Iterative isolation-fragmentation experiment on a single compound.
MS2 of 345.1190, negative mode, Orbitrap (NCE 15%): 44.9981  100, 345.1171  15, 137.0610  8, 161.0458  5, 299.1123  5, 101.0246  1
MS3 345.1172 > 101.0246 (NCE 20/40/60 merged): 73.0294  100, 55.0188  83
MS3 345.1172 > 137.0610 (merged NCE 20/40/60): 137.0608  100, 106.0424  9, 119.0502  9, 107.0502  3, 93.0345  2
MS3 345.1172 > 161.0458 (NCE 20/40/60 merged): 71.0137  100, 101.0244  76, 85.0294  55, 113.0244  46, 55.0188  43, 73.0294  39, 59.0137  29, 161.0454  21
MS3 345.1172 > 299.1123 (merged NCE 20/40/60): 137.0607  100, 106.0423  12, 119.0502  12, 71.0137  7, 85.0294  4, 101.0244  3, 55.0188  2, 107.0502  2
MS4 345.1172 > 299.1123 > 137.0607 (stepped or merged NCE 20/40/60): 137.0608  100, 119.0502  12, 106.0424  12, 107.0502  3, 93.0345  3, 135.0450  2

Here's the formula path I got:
C15H21O9- -(C11H16O6)-> C4H5O3-
C15H21O9- -(C7H12O7)-> C8H9O2-
C15H21O9- -(C9H12O4)-> C6H9O5-
C15H21O9- -(CH2O2)-> C14H19O7- -(C6H10O5)-> C8H9O2-
adduct	[M+HCOO]-
formula	C14H20O7
class	Organooxygen compounds / Carbohydrates and carbohydrate conjugates
smiles	OCCc1ccc(OC2OC(CO)C(O)C(O)C2O)cc1
name	Icariside D2
